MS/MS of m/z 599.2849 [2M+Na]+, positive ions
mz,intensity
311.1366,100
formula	C16H20N2O3
instrument	Bruker timsTOF Pro 2
collision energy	stepped 20/40/60 eV
ccs	238.7
